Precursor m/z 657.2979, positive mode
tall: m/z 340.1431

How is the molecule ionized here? [2M+Na]+. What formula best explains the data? C17H20FN3O2. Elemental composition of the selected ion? C34H40F2N6NaO4+. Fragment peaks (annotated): 340.1431 C17H20FN3NaO2+. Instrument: Bruker timsTOF Pro 2. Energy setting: 20 eV. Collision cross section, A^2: 236.7.
